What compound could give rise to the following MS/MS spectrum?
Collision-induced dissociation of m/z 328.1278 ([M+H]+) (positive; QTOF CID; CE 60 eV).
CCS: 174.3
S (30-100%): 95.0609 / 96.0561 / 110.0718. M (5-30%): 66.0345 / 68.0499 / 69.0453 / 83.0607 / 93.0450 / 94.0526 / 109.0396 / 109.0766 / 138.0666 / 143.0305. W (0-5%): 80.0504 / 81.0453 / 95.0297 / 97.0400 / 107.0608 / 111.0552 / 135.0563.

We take [M+H]+, so the intact neutral weighs 328.1278 - 1.0073 = 327.1205 Da.
formula_candidates=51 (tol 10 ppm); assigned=C15H16F3N3O2; error=+3.2 ppm; rdbe=8
Explained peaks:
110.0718 C5H8N3+, loss of C10H9F3O2
96.0561 C4H6N3+, loss of C11H11F3O2
95.0609 C5H7N2+, loss of C10H10F3NO2
93.0450 C5H5N2+, loss of C10H12F3NO2
83.0607 C4H7N2+, loss of C11H10F3NO2
69.0453 C3H5N2+, loss of C12H12F3NO2
68.0499 C4H6N+, loss of C11H11F3N2O2
Which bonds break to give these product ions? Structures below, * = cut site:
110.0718 *NCc1cnn(C)c1
96.0561 *NCc1cnn(*)c1
95.0609 *Cc1cnn(C)c1
93.0450 *Cc1cnn(C)c1
With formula C15H16F3N3O2, the structure that explains the spectrum is CC(Oc1ccccc1C(F)(F)F)C(=O)NCc1cnn(C)c1.
